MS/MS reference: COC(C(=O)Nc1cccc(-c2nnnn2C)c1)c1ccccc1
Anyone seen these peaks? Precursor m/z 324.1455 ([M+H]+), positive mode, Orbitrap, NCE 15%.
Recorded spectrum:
# MZ | intensity | assignment
121.0647 | 28 | C8H9O+
157.0396 | 22 | 
186.0660 | 34 | 
233.0708 | 47 | 
235.0864 | 377 | 
249.1020 | 999 | 
281.1282 | 28 | 
292.1191 | 764 | C16H14N5O+
324.1451 | 311 | C17H18N5O2+
